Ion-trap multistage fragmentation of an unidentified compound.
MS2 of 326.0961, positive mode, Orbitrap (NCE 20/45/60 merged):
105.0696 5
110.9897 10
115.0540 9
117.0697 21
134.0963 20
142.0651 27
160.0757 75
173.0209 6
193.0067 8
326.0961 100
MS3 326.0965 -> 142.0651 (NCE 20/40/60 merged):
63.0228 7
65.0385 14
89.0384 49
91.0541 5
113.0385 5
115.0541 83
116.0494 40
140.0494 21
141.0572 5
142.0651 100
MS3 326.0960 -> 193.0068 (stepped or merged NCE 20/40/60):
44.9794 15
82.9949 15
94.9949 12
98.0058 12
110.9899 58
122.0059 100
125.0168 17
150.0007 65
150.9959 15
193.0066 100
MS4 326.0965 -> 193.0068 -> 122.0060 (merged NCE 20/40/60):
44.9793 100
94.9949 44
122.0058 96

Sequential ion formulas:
C17H16N3O2S+ -(C7H8N2O2S)-> C10H8N+
C17H16N3O2S+ -(C9H11N)-> C8H5N2O2S+
- Precursor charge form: [M+H]+
- Deduce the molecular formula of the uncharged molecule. C17H15N3O2S
- Putative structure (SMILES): O=C(Cc1nnc(-c2ccsc2)o1)N1CCc2ccccc2C1
- Give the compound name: 1-(1,2,3,4-TETRAHYDROISOQUINOLIN-2-YL)-2-[5-(THIOPHEN-3-YL)-1,3,4-OXADIAZOL-2-YL]ETHAN-1-ONE
